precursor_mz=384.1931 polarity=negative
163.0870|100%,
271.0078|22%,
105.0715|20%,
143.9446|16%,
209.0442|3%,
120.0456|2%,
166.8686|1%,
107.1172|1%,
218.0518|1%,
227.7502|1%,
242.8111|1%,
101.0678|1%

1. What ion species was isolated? [M+HCOO]-
2. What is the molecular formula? C20H25N3O2
3. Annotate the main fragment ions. 163.0870 C9H11N2O-, 105.0715 C8H9-
4. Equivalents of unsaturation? 10
5. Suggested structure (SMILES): c1cc(CC)ccc1C(C)NC(=O)N(C)Cc1cccc(C(N)=O)c1
6. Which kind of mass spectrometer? Bruker timsTOF Pro 2
7. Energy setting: 40 eV
8. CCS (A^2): 193.2
